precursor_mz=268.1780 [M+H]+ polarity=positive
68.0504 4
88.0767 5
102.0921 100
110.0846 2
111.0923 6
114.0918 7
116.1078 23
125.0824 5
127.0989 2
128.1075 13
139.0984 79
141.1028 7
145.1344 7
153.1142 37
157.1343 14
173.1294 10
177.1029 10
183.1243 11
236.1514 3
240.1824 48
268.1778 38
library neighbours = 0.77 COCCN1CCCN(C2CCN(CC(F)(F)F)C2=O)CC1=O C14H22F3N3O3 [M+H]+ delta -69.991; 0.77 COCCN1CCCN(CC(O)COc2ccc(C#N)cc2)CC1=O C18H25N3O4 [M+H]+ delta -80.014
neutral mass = 267.1695
formula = C12H21N5O2
fragments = 240.1824 C11H22N5O+; 183.1243 C8H15N4O+; 157.1343 C8H17N2O+; 153.1142 C7H13N4+; 139.0984 C6H11N4+; 128.1075 C7H14NO+; 116.1078 C6H14NO+; 102.0921 C5H12NO+
neutral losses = CO (carbon monoxide) to 240.1824
groups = lactam; methoxy; tertiary amine
smiles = COCCN1CCCN(Cc2cn(C)nn2)CC1=O
instrument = Bruker timsTOF Pro 2
collision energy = 20 eV
